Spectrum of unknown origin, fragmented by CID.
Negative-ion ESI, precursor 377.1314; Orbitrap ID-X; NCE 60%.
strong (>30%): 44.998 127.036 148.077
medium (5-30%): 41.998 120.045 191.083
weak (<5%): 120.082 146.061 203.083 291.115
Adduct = [M+HCOO]-
Formula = C18H18F2N2O2
Groups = amide; benzene ring; pyridine; aryl fluoride
Smiles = O=C(NCCc1cccc(F)c1F)c1cc(=O)[nH]c2c1CCCC2
